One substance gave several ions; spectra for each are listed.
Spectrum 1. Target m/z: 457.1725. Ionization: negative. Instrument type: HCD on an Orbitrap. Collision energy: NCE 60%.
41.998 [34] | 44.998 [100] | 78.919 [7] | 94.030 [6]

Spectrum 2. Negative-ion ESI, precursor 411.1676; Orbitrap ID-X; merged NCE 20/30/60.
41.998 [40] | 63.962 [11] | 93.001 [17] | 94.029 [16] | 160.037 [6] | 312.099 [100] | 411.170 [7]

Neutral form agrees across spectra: 412.1743 from 457.1725 as [M+HCOO]-, 412.1749 from 411.1676 as [M-H]-.
Suggest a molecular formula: C21H24N4O5. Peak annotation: from the [M-H]- precursor, 312.099 C16H14N3O4-, 41.998 CNO-. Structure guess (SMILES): CCC(C)NC(=O)Cn1cccc(-c2nc(-c3ccc(OC)c(OC)c3)no2)c1=O. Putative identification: N-(BUTAN-2-YL)-2-{3-[3-(3,4-DIMETHOXYPHENYL)-1,2,4-OXADIAZOL-5-YL]-2-OXO-1,2-DIHYDROPYRIDIN-1-YL}ACETAMIDE.
